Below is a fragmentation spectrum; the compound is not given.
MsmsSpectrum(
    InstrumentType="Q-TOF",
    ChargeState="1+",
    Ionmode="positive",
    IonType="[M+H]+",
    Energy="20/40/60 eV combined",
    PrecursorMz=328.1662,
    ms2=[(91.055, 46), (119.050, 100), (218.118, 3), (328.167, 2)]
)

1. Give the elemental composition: C18H21N3O3
2. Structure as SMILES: Cc1cccc(C(=O)N2CCOC(C)C2c2nc(C3CC3)no2)c1
